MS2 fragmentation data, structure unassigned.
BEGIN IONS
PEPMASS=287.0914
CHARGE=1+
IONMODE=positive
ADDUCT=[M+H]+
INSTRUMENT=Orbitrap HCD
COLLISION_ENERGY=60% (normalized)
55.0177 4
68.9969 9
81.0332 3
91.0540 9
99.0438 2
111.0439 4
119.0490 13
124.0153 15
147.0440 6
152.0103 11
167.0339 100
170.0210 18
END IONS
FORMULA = C16H14O5
NAME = Helichrysetin
SMILES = COc1cc(O)cc(O)c1C(=O)C=Cc1ccc(O)cc1
MAIN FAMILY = Zingiberaceae
